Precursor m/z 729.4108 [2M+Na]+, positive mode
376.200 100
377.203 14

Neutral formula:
C21H27N3O2
Interpreted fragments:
376.200 C21H27N3NaO2+
Rings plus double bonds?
10
MS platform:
Bruker timsTOF Pro 2
CE:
20 eV
CCS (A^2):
267.6
